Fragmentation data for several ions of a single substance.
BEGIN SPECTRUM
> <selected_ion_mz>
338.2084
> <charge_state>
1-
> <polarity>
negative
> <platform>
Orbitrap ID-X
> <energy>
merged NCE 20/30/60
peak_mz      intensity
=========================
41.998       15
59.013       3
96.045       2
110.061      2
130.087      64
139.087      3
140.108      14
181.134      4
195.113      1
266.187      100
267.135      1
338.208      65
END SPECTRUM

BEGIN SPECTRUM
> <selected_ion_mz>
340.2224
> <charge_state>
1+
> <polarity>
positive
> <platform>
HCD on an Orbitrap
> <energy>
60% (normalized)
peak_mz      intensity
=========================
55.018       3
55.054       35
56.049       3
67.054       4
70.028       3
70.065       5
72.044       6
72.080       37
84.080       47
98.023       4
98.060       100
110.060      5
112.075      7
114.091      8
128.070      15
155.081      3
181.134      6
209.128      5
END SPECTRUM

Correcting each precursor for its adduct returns 339.2157 from 338.2084 as [M-H]-, 339.2151 from 340.2224 as [M+H]+.
formula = C17H29N3O4
fragments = from the [M+H]+ precursor, 128.070 C6H10NO2+, 98.060 C5H8NO+, 84.080 C5H10N+, 72.080 C4H10N+, 55.054 C4H7+
smiles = CC(C)N(CCC(=O)O)C(=O)C1CCCN(C(=O)N2CCCC2)C1
